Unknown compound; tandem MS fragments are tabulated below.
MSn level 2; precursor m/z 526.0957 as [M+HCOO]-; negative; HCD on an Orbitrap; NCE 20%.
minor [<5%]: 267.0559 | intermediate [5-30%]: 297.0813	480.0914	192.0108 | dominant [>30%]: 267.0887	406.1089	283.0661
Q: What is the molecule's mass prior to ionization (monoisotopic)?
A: 481.0975
Q: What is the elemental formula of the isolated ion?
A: C24H21ClN5O5S-
Q: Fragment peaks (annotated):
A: 480.0914 C23H19ClN5O3S-, 297.0813 C15H13N4OS-, 283.0661 C14H11N4OS-
Q: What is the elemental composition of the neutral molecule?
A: C23H20ClN5O3S
Q: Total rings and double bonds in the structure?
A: 16
Q: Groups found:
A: amide; methoxy; thioether; benzene ring; pyrimidine; aryl chloride
Q: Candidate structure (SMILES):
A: COc1ccc(NC(=O)CSc2nc3nccnc3c(=O)n2Cc2ccc(C)cc2)cc1Cl
